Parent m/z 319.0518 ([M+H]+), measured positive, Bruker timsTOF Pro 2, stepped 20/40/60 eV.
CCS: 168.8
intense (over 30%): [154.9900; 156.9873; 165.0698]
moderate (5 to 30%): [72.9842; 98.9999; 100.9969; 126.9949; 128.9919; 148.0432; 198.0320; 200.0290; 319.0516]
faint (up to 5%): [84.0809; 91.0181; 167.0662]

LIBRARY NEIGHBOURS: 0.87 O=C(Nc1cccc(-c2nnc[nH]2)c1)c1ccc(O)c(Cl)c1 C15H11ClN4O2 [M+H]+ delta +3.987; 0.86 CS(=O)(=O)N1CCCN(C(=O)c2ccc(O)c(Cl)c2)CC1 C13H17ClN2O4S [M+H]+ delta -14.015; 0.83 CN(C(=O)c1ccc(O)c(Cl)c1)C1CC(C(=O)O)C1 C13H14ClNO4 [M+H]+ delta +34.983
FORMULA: C12H15ClN2O4S
NAME: 3-chloro-N-[2-(1,1-dioxo-1lambda6,2-thiazolidin-2-yl)ethyl]-4-hydroxybenzamide
SMILES: O=C(NCCN1CCCS1(=O)=O)c1ccc(O)c(Cl)c1
